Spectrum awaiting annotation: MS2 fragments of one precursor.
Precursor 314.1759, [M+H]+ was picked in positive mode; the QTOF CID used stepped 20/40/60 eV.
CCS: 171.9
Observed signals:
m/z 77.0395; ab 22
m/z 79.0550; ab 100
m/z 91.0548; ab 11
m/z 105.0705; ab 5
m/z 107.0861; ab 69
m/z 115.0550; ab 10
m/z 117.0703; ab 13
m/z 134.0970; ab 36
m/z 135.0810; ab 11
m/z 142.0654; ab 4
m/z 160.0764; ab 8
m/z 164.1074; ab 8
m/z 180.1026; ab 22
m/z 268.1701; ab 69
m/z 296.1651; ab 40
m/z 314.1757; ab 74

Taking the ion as [M+H]+, the neutral mass is 314.1759 - 1.0073 = 313.1686 Da.
Within 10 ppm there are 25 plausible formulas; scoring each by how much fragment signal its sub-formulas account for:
C16H24FNO4 -1.0 ppm, 95%
C19H23NO3 +2.7 ppm, 100%
C13H24N5O2P +5.9 ppm, 99%
C12H20FN7O2 +7.6 ppm, 99%
Chosen: C19H23NO3. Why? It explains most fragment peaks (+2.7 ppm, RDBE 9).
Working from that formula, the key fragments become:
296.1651 C19H22NO2+, loss of water (H2O)
268.1701 C18H22NO+, loss of formic acid (or H2O + CO) (CH2O2)
180.1026 C10H14NO2+, loss of C9H10O
134.0970 C9H12N+, loss of C10H12O3
107.0861 C8H11+, loss of C11H13NO3
79.0550 C6H7+, loss of C13H17NO3
77.0395 C6H5+, loss of C13H19NO3; phenyl
Matched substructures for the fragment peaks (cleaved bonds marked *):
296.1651 *C(=O)C(C)(CNC(=O)C1CC2C=CC1CC2)c1ccccc1
268.1701 *C(C)(CNC(=O)C1CC2C=CC1CC2)c1ccccc1
180.1026 *NCC(C)(C(=O)O)c1ccccc1
134.0970 *NCC(*)(C)c1ccccc1
Confirmed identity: rac-3-{[(1R,2R,4R)-bicyclo[2.2.2]oct-5-en-2-yl]formamido}-2-methyl-2-phenylpropanoic acid, C19H23NO3, C(NC(=O)C1CC2C=CC1CC2)C(C)(C(=O)O)c1ccccc1
